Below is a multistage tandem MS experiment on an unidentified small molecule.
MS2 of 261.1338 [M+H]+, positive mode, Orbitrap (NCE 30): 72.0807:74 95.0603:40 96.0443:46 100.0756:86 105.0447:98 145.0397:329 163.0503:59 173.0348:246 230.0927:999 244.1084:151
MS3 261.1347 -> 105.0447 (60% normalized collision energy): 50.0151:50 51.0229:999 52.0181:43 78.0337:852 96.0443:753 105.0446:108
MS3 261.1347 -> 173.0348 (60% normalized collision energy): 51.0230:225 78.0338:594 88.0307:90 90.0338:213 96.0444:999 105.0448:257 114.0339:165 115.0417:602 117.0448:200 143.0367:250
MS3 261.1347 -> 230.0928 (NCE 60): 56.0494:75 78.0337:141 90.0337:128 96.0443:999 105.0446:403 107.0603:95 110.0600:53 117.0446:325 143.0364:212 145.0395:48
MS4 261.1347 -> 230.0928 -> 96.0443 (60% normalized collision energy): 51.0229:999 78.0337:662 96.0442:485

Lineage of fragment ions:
C13H17N4O2+ -(C7H12N2O2)-> C6H5N2+
C13H17N4O2+ -(C4H12N2)-> C9H5N2O2+
C13H17N4O2+ -(CH5N)-> C12H12N3O2+ -(C7H6N2O)-> C5H6NO+
Question: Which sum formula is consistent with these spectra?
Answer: C13H16N4O2
Question: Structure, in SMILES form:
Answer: CNC(C)CNC(=O)c1cc(-c2ccccn2)no1
